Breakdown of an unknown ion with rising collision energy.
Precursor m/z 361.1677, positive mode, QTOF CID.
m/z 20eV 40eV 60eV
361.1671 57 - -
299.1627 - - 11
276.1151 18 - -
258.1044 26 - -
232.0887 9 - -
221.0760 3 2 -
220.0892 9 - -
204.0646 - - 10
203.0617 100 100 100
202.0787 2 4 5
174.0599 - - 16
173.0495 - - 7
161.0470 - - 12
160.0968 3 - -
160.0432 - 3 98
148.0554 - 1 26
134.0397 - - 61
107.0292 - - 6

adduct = [M+H]+
fragments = 276.1151 C14H15FN3O2+, 258.1044 C14H13FN3O+, 203.0617 C11H8FN2O+, 174.0599 C10H7FN2+, 160.0432 C9H5FN2+
formula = C18H21FN4O3
smiles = Cc1cc(C(=O)N2CC(OC(=O)NC(C)C)C2)nn1-c1ccc(F)cc1
